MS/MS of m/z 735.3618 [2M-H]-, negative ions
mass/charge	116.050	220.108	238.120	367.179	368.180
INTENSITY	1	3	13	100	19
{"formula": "C20H24N4O3", "fragments": "367.179 C20H23N4O3-, 238.120 C11H16N3O3-", "smiles": "Cc1cc(C(=O)NC(Cc2c[nH]c3ccccc23)C(=O)O)nn1C(C)(C)C", "name": "2-[(1-tert-butyl-5-methyl-1H-pyrazol-3-yl)formamido]-3-(1H-indol-3-yl)propanoic acid", "instrument": "Bruker timsTOF Pro 2", "collision_energy": "20/40/60 eV combined", "ccs": "264.5"}
